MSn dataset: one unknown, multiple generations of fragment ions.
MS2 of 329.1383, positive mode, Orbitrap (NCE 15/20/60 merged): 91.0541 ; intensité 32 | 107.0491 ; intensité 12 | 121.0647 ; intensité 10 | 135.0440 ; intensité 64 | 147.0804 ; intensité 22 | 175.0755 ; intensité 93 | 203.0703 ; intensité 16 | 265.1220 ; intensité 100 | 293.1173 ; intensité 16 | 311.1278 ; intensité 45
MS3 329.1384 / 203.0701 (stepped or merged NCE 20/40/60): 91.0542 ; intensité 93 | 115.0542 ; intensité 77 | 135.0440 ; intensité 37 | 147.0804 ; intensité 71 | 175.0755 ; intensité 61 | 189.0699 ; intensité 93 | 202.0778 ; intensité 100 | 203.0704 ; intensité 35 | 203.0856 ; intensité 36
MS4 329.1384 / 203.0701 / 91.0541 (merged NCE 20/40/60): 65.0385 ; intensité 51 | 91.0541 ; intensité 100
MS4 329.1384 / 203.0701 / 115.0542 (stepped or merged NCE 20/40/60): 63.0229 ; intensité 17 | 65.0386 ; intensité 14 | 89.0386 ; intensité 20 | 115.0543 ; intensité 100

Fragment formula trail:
C19H21O5+, minus C7H10O2 gives C12H11O3+, minus C5H4O3 gives C7H7+
C19H21O5+, minus C7H10O2 gives C12H11O3+, minus C3H4O3 gives C9H7+
1. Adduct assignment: [M+H]+
2. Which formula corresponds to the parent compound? C19H20O5
3. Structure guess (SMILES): COc1ccccc1C(=O)C(CCC(=O)O)c1ccccc1OC
